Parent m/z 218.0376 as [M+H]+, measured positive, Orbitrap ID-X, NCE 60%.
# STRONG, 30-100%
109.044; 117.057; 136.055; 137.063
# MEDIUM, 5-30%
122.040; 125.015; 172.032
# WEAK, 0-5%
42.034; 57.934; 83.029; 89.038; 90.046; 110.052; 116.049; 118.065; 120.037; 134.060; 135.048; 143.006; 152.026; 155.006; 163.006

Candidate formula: C9H9ClFNO2. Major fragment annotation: 172.032 C8H8ClFN+; 137.063 C8H8FN+; 136.055 C8H7FN+; 135.048 C8H6FN+; 125.015 C7H6Cl+; 118.065 C8H8N+; 117.057 C8H7N+; 109.044 C7H6F+. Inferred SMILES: NC(Cc1c(F)cccc1Cl)C(=O)O. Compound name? 2-CHLORO-6-FLUORO-DL-PHENYLALANINE.
